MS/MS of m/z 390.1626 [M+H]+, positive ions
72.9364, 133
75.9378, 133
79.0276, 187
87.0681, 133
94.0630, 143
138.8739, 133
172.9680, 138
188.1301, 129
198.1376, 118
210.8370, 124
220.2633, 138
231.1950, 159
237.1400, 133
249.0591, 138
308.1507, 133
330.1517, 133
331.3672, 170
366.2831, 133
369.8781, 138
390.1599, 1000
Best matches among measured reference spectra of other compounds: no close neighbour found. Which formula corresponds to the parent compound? C20H21F2N3O3. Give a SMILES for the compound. CNC(=O)c1ccc(CNC(=O)N2CCOC(c3ccc(F)c(F)c3)C2)cc1. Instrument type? Bruker timsTOF Pro 2. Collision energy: stepped 20/40/60 eV. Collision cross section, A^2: 206.4.
